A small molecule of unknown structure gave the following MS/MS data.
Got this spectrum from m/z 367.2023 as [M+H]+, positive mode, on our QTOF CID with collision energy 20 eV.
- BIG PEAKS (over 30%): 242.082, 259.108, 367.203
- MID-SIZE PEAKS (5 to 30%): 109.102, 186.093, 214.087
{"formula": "C22H26N2O3", "groups": "amide; imide; benzene ring", "name": "N-[2-(cyclohex-1-en-1-yl)ethyl]-2-{2',5'-dioxo-2,3-dihydrospiro[indene-1,3'-pyrrolidin]-1'-yl}acetamide", "smiles": "O=C(CN1C(=O)CC2(CCc3ccccc32)C1=O)NCCC1=CCCCC1"}
